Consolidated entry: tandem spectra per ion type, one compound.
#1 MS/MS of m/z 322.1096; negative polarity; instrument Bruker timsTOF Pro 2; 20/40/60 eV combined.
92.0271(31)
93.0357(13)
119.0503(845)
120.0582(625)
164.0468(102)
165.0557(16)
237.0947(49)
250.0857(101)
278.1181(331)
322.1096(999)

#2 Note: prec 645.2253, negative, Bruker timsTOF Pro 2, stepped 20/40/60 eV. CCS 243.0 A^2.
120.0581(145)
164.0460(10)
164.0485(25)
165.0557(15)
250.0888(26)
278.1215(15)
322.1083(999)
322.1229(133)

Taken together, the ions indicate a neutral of 323.1169 from 322.1096 as [M-H]-; 323.1163 from 645.2253 as [2M-H]-.
Suggest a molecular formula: C19H17NO4. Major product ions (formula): from the [M-H]- precursor, 278.1181 C18H16NO2-; 250.0857 C16H12NO2-; 164.0468 C9H8O3-; 120.0582 C8H8O-; 119.0503 C8H7O-. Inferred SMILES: O=C(O)CCc1ccc(OCc2coc(-c3ccccc3)n2)cc1.
